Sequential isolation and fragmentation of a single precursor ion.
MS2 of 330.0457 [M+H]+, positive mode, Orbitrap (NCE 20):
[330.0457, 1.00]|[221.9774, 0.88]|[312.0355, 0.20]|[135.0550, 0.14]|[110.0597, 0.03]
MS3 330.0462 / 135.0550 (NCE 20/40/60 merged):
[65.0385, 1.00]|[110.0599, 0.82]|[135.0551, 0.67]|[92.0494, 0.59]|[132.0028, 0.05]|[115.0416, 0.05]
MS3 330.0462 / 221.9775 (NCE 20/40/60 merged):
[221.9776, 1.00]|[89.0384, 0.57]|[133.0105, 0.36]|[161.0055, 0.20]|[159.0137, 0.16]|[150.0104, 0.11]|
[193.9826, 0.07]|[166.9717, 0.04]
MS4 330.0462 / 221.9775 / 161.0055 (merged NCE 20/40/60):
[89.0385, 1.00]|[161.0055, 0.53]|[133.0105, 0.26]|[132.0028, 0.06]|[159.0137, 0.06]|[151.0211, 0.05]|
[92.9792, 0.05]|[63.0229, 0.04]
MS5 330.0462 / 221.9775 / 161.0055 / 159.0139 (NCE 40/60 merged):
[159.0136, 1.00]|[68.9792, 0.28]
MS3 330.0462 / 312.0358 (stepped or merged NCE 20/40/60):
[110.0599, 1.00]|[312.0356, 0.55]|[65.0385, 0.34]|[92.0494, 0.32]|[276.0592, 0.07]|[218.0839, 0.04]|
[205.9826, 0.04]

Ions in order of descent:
C16H13ClN3OS+, minus C9H6ClNS gives C7H7N2O+
C16H13ClN3OS+, minus C6H8N2 gives C10H5ClNOS+, minus CClN gives C9H5OS+
C16H13ClN3OS+, minus H2O gives C16H11ClN3S+
{"formula": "C16H12ClN3OS", "smiles": "O=C(NCc1ccccn1)c1sc(Cl)nc1-c1ccccc1"}
